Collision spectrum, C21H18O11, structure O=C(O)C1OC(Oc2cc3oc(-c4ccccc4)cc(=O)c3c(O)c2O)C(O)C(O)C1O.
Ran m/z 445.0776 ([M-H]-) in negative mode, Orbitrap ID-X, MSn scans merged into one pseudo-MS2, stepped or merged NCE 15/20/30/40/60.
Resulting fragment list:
DOMINANT: 269.0442 [C15H9O5-]. INTERMEDIATE: 65.0030 [C4HO-] 113.0238 [C5H5O3-] 136.9875 [C6HO4-] 139.0032 [C6H3O4-] 169.0652 223.0391 [C14H7O3-] 241.0496 [C14H9O4-].
